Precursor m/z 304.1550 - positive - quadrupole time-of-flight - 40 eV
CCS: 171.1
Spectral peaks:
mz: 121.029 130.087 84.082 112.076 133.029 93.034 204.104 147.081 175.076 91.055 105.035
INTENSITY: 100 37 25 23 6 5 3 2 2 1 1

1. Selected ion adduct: [M+H]+
2. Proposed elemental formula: C17H21NO4
3. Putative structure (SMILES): CC1(C(=O)O)CCN(C(=O)c2ccccc2OCC2CC2)C1
